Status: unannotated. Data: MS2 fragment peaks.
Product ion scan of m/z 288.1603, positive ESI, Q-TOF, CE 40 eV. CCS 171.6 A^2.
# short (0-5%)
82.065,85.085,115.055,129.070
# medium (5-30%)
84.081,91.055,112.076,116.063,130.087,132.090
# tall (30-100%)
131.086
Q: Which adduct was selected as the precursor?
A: [M+H]+
Q: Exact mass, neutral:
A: 287.1521
Q: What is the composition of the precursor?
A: C17H22NO3+
Q: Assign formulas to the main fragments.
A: 131.086 C10H11+, 112.076 C6H10NO+, 84.081 C5H10N+
Q: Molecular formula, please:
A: C17H21NO3
Q: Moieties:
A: carboxylic acid, amide, benzene ring, pyrrolidine
Q: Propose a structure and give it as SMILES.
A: CC1(C(=O)O)CCN(C(=O)Cc2ccc3c(c2)CCC3)C1
Q: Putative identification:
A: 1-[2-(2,3-dihydro-1H-inden-5-yl)acetyl]-3-methylpyrrolidine-3-carboxylic acid
